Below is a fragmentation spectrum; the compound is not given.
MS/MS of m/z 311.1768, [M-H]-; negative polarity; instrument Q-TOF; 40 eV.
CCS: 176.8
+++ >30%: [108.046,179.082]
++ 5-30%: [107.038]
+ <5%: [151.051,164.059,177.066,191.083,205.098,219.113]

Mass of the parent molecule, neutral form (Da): 312.1838. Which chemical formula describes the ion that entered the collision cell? C19H23N2O2-. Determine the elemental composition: C19H24N2O2. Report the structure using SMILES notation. CCC(Cc1ccccc1)N(CC)C(=O)c1c[nH]c(C)cc1=O.
